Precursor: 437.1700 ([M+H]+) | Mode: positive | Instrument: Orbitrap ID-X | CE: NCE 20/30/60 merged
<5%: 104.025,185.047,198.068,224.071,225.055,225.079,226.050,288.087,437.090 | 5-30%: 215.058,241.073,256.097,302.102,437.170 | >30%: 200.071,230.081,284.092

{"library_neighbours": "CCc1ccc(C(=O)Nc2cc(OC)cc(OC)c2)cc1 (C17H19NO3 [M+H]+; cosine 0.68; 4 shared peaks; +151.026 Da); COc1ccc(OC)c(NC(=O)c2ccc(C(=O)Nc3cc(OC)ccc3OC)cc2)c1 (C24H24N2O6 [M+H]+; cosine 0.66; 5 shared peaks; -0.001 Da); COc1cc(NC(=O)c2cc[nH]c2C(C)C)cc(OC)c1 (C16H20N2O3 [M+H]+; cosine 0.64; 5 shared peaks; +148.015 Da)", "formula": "C24H24N2O6", "fragments": "284.092 C16H14NO4+; 256.097 C15H14NO3+; 241.073 C14H11NO3+; 104.025 C7H4O+", "groups": "amide, methoxy, benzene ring", "smiles": "COc1ccc(NC(=O)c2cccc(C(=O)Nc3ccc(OC)cc3OC)c2)c(OC)c1"}
